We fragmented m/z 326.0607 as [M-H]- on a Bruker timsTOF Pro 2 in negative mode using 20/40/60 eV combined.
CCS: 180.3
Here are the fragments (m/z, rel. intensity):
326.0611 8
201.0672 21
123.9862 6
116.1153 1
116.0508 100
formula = C16H13N3O3S
name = methyl 1-phenyl-5-[(thiophen-3-yl)carbamoyl]-1H-pyrazole-3-carboxylate
smiles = COC(=O)c1cc(C(=O)Nc2ccsc2)n(-c2ccccc2)n1
